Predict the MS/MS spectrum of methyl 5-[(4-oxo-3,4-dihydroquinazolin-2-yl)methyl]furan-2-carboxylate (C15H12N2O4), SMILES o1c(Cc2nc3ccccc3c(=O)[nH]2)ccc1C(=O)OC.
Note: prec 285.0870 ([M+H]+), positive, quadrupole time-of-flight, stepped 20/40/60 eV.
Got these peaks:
(79.019; 4);(102.034; 4);
(111.044; 5);(115.055; 5);
(116.050; 4);(128.050; 4);
(129.046; 8);(139.040; 4);
(144.045; 7);(155.061; 7);
(168.069; 5);(169.076; 8);
(183.056; 52);(197.071; 100);
(211.087; 4);(225.066; 15);
(253.061; 72);(271.072; 4);
(285.088; 97)
